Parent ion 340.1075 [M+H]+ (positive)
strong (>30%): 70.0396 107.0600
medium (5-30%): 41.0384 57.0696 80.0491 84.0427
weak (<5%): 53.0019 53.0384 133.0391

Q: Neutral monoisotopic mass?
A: 339.1001
Q: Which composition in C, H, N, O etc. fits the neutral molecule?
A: C13H17N5O4S
Q: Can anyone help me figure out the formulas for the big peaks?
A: 84.0427 C2H4N4+; 70.0396 C2H4N3+; 57.0696 C4H9+
Q: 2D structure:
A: CCCCOC(=O)Nc1ccc(S(=O)(=O)Nn2cnnc2)cc1
Q: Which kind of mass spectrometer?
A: Orbitrap ID-X
Q: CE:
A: 60% (normalized)
